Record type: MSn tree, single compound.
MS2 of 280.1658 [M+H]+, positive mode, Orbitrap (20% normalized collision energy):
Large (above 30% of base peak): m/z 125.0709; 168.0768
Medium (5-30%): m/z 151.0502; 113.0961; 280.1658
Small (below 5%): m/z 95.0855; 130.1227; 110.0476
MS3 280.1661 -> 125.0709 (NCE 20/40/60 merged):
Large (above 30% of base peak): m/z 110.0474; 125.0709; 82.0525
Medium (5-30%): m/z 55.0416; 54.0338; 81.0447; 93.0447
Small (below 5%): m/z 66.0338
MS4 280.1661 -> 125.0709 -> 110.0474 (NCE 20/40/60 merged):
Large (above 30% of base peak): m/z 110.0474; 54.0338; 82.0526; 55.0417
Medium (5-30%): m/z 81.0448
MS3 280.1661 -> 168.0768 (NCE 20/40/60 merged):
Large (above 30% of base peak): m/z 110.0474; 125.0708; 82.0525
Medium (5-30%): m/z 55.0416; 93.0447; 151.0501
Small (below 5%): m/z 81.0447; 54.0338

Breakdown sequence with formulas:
C14H22N3O3+ -(C8H13NO2)-> C6H9N2O+ -(CH3)-> C5H6N2O+
C14H22N3O3+ -(C7H12O)-> C7H10N3O2+
1. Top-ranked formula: C14H21N3O3
2. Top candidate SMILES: CCC1(NC(=O)Nc2cccnc2OC)CCOCC1
